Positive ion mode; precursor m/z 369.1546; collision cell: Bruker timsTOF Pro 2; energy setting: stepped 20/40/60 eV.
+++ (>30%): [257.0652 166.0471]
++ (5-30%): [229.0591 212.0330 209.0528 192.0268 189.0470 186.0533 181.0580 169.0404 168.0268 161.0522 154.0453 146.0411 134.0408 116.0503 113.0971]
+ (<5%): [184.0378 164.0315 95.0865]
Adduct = [M+H]+
Neutral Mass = 368.1460
Formula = C17H19F3N4O2
Groups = amide; benzene ring; trifluoromethyl
Smiles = CCC1(NC(=O)c2cn(-c3ccccc3C(F)(F)F)nn2)CCOCC1
